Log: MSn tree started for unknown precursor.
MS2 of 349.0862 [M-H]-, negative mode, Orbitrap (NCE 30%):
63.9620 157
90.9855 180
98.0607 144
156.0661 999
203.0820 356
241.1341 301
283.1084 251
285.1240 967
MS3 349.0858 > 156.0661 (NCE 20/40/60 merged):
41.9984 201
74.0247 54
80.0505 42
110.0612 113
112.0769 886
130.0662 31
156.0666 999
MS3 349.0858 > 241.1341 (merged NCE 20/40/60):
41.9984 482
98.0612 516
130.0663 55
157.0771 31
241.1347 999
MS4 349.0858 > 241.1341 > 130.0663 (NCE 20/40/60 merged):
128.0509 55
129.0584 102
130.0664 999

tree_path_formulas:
C16H17N2O5S- -(C9H7NO2S)-> C7H10NO3-
C16H17N2O5S- -(CO4S)-> C15H17N2O- -(C6H9NO)-> C9H8N-
Question: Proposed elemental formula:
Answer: C16H18N2O5S
Question: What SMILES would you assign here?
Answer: N(C(=O)C1CCS(=O)(=O)C1)C(Cc1c[nH]c2ccccc12)C(=O)O
